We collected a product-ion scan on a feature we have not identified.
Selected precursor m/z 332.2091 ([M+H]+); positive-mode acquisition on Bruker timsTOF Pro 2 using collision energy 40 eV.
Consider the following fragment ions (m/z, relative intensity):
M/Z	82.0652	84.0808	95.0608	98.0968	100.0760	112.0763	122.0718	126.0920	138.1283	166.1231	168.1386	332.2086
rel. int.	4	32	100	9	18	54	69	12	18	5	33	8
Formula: C17H25N5O2
Smiles: CC(C)CC(c1nc(Cc2cncn2C)no1)N1CCCCC1=O
